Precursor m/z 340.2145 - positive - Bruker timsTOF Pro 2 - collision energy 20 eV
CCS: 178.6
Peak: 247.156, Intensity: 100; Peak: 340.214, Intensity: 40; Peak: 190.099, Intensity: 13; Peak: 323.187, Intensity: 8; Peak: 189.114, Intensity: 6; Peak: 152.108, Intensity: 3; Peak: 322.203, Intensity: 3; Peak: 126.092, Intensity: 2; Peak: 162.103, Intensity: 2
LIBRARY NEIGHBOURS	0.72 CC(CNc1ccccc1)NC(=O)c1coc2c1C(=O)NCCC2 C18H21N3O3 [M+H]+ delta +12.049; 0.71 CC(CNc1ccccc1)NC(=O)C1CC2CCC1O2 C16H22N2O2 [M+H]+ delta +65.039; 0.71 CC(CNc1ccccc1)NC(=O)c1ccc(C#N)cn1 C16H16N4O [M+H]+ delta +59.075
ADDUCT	[M+H]+
CANDIDATE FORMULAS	C15H33NO5S (-2.1 ppm), C19H25N5O (+3.9 ppm), C16H29N5OS (-6.1 ppm), C17H35Cl2NO (-6.9 ppm); 20 CHNOPSFCl formulas within 10 ppm
FORMULA	C19H25N5O
PRECURSOR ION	C19H26N5O+
GROUPS	amide, aniline nitrogen, benzene ring, piperidine
SMILES	CC(CNc1ccccc1)NC(=O)C1CCN(c2cnccn2)CC1
